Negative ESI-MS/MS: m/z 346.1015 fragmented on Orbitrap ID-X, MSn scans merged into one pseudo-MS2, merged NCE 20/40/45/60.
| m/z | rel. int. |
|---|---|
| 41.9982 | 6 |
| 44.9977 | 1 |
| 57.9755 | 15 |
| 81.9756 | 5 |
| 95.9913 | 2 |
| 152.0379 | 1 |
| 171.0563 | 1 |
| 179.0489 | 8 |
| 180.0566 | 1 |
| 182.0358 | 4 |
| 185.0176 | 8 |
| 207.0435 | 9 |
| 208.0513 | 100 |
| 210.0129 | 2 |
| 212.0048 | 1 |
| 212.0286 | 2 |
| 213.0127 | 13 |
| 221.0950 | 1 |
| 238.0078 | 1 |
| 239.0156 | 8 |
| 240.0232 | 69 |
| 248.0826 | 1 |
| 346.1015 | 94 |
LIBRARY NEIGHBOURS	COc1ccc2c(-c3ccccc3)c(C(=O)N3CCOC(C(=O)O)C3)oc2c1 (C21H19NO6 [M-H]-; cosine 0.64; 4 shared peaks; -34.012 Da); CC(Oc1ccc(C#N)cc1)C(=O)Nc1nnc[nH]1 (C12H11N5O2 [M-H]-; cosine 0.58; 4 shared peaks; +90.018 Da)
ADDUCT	[M-H]-
FORMULA	C20H17N3OS
DIAGNOSTIC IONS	41.9982 = cyanate
GROUPS	amide; benzene ring; imidazole; thiazole
SMILES	Cc1ccc(C(=O)Nc2cccc(-c3cn4ccsc4n3)c2)cc1C
